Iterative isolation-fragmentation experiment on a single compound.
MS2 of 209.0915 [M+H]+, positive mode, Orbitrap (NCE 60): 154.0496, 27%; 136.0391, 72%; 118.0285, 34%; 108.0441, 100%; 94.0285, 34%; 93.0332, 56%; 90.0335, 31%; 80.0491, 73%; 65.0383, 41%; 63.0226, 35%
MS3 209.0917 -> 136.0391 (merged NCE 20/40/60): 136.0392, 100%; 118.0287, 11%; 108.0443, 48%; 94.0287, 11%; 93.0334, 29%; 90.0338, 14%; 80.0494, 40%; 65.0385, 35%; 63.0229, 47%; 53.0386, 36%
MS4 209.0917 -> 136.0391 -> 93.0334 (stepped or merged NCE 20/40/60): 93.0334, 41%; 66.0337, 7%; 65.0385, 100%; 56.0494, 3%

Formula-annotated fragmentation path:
C10H13N2O3+ -(C3H7NO)-> C7H6NO2+ -(CHNO)-> C6H5O+
FORMULA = C10H12N2O3
SMILES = Cc1nc(C(=O)N(C)C)ccc1C(=O)O
